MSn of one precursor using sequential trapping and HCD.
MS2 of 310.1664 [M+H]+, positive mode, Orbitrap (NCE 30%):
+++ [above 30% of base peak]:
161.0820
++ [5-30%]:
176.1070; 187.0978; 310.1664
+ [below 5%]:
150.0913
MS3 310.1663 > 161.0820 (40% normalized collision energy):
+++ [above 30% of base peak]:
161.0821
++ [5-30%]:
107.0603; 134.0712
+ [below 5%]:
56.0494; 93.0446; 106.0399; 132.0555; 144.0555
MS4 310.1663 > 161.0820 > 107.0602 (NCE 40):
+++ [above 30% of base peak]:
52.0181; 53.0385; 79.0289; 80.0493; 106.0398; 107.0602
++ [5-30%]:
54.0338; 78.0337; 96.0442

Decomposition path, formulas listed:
C17H20N5O+ -(C9H11NO)-> C8H9N4+ -(C2H2N2)-> C6H7N2+
FORMULA	C17H19N5O
NAME	1-(3-methoxyphenyl)-4-{pyrazolo[1,5-a]pyrazin-4-yl}piperazine
SMILES	c1(N2CCN(c3cccc(OC)c3)CC2)nccn2nccc12
